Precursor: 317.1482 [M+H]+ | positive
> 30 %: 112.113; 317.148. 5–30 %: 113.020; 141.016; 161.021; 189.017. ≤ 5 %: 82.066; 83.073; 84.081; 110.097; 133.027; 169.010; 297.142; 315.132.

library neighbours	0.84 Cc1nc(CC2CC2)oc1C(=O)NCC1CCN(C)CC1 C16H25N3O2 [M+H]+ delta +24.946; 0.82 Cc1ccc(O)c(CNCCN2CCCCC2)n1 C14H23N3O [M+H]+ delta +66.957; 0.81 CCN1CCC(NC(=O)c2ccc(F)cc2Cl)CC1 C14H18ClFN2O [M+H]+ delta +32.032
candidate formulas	C17H23ClF2O (+1.2 ppm), C15H19F3N2O2 (+3.4 ppm), C8H22FN6O4P (-4.7 ppm), C18H18F2N2O (+7.0 ppm), C14H21FN2O5 (-8.0 ppm); 43 CHNOPSFCl formulas within 10 ppm
formula	C15H19F3N2O2
precursor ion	C15H20F3N2O2+
fragments	297.142 C15H19F2N2O2+; 189.017 C8H4F3O2+; 169.010 C8H3F2O2+; 161.021 C7H4F3O+; 113.020 C6H3F2+; 112.113 C7H14N+; 110.097 C7H12N+; 82.066 C5H8N+
neutral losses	FH (hydrogen fluoride) to 297.142
smiles	CN1CCC(CNC(=O)c2cc(O)ccc2C(F)(F)F)CC1
name	5-hydroxy-N-[(1-methylpiperidin-4-yl)methyl]-2-(trifluoromethyl)benzamide
instrument	Bruker timsTOF Pro 2
collision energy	stepped 20/40/60 eV
ccs	172.4
